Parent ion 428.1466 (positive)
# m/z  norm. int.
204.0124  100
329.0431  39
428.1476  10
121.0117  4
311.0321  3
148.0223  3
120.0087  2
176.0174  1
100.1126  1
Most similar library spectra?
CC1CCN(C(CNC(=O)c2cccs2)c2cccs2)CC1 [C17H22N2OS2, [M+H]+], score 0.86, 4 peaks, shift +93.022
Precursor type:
[M+H]+
Q: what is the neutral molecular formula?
C22H25N3O2S2
What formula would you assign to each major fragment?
329.0431 C16H13N2O2S2+, 204.0124 C10H6NO2S+, 121.0117 C7H5S+
Substructure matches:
amide, tertiary amine, pyridine, piperidine, thiophene
Inferred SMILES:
CC1CCN(C(CNC(=O)c2ccc(-c3cccs3)[nH]c2=O)c2cccs2)CC1
Instrument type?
Bruker timsTOF Pro 2
CE:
20/40/60 eV combined
Collision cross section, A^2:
204.9
